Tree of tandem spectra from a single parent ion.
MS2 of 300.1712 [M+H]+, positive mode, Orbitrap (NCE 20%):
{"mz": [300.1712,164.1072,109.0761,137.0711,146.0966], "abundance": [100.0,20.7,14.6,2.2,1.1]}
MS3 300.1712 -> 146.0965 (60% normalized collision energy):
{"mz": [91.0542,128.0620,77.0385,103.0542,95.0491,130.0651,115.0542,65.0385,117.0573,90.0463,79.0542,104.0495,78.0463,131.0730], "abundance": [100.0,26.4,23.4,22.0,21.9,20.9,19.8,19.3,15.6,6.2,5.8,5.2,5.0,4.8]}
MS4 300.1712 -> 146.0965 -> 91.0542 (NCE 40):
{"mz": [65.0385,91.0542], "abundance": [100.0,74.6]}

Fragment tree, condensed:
C17H22N3O2+ -(C7H10N2O2)-> C10H12N+ -(C3H5N)-> C7H7+
- Neutral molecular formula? C17H21N3O2
- Compound: 2-(3,5-dimethyl-1H-pyrazol-4-yl)-1-(2-phenylmorpholin-4-yl)ethan-1-one
- Canonical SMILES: c1(C)[nH]nc(C)c1CC(=O)N1CCOC(c2ccccc2)C1
